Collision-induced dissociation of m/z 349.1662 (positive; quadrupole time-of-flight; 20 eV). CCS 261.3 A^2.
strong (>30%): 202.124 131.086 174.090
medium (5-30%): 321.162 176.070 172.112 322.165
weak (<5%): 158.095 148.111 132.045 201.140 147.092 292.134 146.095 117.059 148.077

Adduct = [M+H]+
Neutral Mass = 348.1586
Candidate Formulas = C11H22FN8O2P (+0.5 ppm), C20H20N4O2 (+0.9 ppm), C15H23F3N4S (-1.8 ppm), C16H29Cl2F3 (-2.6 ppm), C13H25N4O5P (+7.7 ppm); 62 CHNOPSFCl formulas within 10 ppm
Formula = C20H20N4O2
Fragments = 202.124 C13H16NO+; 174.090 C11H12NO+; 172.112 C12H14N+; 158.095 C11H12N+; 131.086 C10H11+
Smiles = c1cccc2nnn(CCC(=O)N3CCc4ccccc4C3C)c(=O)c12
